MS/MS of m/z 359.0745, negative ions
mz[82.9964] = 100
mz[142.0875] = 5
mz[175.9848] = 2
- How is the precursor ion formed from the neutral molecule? [M-H]-
- Formula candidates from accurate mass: C14H20N2O5S2 (+1.1 ppm), C17H19F3OS2 (-3.2 ppm), C10H18ClFN4O7 (-8.4 ppm); 133 CHNOPSFCl formulas within 10 ppm
- Provide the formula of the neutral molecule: C14H20N2O5S2
- Elemental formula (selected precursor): C14H19N2O5S2-
- Give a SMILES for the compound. CN(CC(=O)NC1(C(=O)O)CCCCC1)S(=O)(=O)c1cccs1
- Instrument: Bruker timsTOF Pro 2
- Which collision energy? 60 eV
- CCS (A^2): 176.5
